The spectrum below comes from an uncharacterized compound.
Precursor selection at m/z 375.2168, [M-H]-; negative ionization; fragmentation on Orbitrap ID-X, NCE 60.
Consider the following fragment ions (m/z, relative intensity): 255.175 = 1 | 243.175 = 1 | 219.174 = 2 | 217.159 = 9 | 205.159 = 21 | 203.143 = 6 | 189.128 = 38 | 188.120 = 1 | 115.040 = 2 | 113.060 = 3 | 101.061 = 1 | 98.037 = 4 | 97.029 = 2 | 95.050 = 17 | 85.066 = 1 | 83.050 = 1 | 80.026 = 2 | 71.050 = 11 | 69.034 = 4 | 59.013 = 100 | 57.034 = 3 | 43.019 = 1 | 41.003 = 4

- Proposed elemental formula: C22H32O5
- Annotated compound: 16-Acetoxy-6-oxo-7,13-labdadien-15-oic acid
- Proposed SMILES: CC(=O)OCC(=CC(=O)O)CCC1C(C)=CC(=O)C2C(C)(C)CCCC12C
- List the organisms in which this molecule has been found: Acritopappus confertus
